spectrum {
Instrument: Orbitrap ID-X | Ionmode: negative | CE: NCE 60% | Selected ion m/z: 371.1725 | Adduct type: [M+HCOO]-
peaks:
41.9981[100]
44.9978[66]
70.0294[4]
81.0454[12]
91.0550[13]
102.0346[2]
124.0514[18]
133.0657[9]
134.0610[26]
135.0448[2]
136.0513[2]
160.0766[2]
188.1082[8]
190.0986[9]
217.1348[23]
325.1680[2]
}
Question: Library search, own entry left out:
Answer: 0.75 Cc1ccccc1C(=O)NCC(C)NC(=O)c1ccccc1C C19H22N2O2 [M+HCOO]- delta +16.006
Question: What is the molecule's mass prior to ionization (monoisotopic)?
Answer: 326.1743
Question: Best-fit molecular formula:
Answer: C18H22N4O2
Question: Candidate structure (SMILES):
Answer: Cc1cc(C(=O)N2CCC(NC(=O)c3ccccc3C)CC2)n[nH]1
